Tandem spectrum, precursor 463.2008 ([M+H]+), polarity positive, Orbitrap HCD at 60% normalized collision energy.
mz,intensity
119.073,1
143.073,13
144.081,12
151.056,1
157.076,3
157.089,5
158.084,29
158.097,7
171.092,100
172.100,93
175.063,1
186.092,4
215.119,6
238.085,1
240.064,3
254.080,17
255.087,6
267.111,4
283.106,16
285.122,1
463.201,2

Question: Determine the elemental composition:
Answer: C25H26F4N2O2
Question: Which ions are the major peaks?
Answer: 186.092 C12H12NO+; 172.100 C11H12N2+; 171.092 C11H11N2+; 158.084 C10H10N2+; 144.081 C10H10N+; 143.073 C10H9N+
Question: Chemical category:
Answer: Organoheterocyclic compounds > Quinolines and derivatives > Aminoquinolines and derivatives
Question: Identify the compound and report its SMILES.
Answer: Cc1ccc2c(NCC(O)(CC(C)(C)c3cc(F)cc4c3OCC4)C(F)(F)F)cccc2n1
Question: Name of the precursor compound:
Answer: Mapracorat
